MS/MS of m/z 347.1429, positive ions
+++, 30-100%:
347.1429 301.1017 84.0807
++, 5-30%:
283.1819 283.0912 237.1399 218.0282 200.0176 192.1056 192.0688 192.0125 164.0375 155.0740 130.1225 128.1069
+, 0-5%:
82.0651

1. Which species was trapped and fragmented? [M+H]+
2. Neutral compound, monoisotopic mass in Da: 346.1363
3. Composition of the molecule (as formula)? C15H23FN2O4S
4. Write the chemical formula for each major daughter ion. 301.1017 C13H18FN2O3S+; 283.0912 C13H16FN2O2S+; 218.0282 C8H9FNO3S+; 200.0176 C8H7FNO2S+; 164.0375 C5H10NO3S+; 130.1225 C7H16NO+; 128.1069 C7H14NO+; 84.0807 C5H10N+
5. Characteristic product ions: 84.0807 = tetrahydropyridinium (piperidine type)
6. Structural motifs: alcohol; aniline nitrogen; sulfonamide; benzene ring; piperidine; aryl fluoride
7. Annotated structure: CCOC1CCCN(S(=O)(=O)c2cc(F)ccc2NCCO)C1
8. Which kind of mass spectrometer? Orbitrap ID-X
9. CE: 20% (normalized)
